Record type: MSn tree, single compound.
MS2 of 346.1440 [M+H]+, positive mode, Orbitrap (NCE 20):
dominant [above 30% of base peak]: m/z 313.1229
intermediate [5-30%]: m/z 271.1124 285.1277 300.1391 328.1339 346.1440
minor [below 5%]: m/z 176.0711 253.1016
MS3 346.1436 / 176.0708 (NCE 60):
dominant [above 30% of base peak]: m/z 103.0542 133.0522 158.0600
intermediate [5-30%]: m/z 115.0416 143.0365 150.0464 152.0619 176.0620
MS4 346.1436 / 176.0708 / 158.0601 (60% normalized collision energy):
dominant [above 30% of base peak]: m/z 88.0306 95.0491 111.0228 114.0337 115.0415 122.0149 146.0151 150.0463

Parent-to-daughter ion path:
C22H20NO3+, minus C12H10O gives C10H10NO2+, minus H2O gives C10H8NO+
Molecular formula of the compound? C22H19NO3
Connectivity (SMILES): C(=Cc1ccc(OC)cc1-c1ccc(-c2ccccc2)cc1)C(=O)NO
Known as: HDAC8-IN-1
